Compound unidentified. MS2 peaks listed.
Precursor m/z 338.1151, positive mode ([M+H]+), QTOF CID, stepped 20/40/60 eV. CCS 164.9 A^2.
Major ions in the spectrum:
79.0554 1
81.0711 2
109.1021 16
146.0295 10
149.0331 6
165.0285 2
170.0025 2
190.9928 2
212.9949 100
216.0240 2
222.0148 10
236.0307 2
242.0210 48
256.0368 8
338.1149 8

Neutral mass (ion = [M+H]+): 338.1151 - 1.0073 = 337.1078 Da.
Taking C13H18F3N3O2S from the 69 candidates at 10 ppm (+1.9 ppm error, RDBE 5).
Top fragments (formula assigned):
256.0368 C7H9F3N3O2S+, loss of C6H10
242.0210 C6H7F3N3O2S+, loss of C7H12
222.0148 C6H6F2N3O2S+, loss of C7H13F
212.9949 C5H4F3N2O2S+, loss of C8H15N
149.0331 C5H4F3N2+, loss of C8H15NO2S
109.1021 C8H13+, loss of C5H6F3N3O2S
Best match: O=S(=O)(c1cn(C)nc1C(F)(F)F)N1CC(C)(C)C1C1CC1 [C13H18F3N3O2S]
